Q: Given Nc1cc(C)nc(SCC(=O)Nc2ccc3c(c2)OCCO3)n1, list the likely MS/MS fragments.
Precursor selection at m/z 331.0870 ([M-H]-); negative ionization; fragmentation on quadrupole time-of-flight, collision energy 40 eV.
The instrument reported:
{"mzs": [72.976,106.042,108.056,122.025,140.028,140.033,147.019,154.046,164.049,173.084,175.051,201.076,201.080,227.092,229.074,257.105], "intensities": [6,18,6,8,31,7,5,10,2,3,7,3,3,5,100,28], "ion": ["C2HOS-","C5H4N3-","C5H6N3-","C6H4NO2-","C5H6N3S-","","","C6H8N3S-","","","","","","","",""]}
Collision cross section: 181.0
